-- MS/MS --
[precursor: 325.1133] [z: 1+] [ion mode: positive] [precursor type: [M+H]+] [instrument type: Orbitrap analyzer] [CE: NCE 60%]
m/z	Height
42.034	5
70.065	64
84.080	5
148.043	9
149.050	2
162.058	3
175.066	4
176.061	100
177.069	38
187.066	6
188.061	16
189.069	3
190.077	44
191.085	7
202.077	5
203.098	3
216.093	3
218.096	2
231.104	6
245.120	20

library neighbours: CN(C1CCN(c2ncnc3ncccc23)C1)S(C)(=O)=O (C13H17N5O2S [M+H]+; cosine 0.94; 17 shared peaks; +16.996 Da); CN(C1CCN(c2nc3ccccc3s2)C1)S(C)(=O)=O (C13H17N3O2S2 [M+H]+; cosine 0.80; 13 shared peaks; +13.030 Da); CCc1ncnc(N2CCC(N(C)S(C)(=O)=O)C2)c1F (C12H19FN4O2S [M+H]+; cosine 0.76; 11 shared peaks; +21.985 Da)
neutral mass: 324.1056
formula: C14H17FN4O2S
name: N-[1-(6-fluoroquinazolin-4-yl)pyrrolidin-3-yl]-N-methylmethanesulfonamide
smiles: S(C)(=O)(=O)N(C)C1CCN(c2ncnc3ccc(F)cc23)C1
